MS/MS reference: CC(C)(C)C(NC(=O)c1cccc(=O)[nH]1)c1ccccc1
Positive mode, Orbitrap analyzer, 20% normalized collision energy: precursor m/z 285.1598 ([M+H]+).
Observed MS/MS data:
(69.069, 45) (C5H9+); (91.054, 614) (C7H7+)
(105.069, 821); (139.050, 1000) (C6H7N2O2+)
(147.116, 837) (C11H15+)
